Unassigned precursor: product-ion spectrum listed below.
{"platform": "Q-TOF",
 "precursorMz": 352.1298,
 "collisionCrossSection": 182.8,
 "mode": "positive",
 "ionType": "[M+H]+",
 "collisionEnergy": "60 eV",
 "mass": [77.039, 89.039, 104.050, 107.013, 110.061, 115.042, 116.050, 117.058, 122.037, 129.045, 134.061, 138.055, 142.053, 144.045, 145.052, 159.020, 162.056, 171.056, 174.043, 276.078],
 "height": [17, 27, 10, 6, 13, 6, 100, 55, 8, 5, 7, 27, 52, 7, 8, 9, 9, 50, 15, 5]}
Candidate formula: C19H17N3O4. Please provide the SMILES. COc1ccc(NC(=O)c2nn(-c3ccccc3)ccc2=O)c(OC)c1. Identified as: N-(2,4-dimethoxyphenyl)-4-oxo-1-phenyl-1,4-dihydropyridazine-3-carboxamide.
